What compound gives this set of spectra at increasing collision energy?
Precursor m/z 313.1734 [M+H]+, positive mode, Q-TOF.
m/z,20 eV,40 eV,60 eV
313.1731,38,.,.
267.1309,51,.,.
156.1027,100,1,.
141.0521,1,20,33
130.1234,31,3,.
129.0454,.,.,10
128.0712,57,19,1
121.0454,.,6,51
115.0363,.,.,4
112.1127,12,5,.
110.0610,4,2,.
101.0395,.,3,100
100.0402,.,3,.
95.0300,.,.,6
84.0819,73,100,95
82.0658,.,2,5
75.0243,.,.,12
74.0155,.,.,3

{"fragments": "267.1309 C14H17F2N2O+; 156.1027 C8H14NO2+; 141.0521 C8H7F2+; 130.1234 C7H16NO+; 128.0712 C6H10NO2+; 112.1127 C7H14N+; 84.0819 C5H10N+", "formula": "C16H22F2N2O2", "smiles": "C1(OCC)CCN(C(=O)NCCc2ccc(F)cc2F)CC1"}
